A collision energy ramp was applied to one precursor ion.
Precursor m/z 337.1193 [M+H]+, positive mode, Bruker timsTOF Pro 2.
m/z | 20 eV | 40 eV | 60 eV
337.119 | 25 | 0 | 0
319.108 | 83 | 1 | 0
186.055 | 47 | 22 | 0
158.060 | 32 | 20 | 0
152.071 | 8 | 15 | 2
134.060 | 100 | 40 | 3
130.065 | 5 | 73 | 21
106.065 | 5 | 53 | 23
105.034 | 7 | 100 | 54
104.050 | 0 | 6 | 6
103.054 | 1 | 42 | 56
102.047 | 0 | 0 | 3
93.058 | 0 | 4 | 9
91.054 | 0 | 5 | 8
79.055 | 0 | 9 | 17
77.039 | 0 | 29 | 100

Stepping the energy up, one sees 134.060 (C8H8NO+) lose its lead to 77.039 (C6H5+).
FRAGMENTS	319.108 C19H15N2O3+; 186.055 C11H8NO2+; 158.060 C10H8NO+; 152.071 C8H10NO2+; 134.060 C8H8NO+; 130.065 C9H8N+; 106.065 C7H8N+; 105.034 C7H5O+
FORMULA	C19H16N2O4
SMILES	Cc1c(NC(=O)Cc2cc(-c3ccccc3)on2)cccc1C(=O)O
